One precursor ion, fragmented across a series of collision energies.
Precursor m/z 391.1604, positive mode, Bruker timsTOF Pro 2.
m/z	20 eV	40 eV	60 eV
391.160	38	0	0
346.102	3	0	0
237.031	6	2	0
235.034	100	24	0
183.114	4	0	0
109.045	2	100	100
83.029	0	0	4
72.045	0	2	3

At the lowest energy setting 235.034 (C11H8FN2OS+) is the base peak; at the highest, 109.045 (C7H6F+) is.
Ionization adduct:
[M+H]+
Formula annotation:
C19H23FN4O2S
Enter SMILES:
CN(C)C(=O)N1CCC(C(=O)N=c2sccn2Cc2ccccc2F)CC1
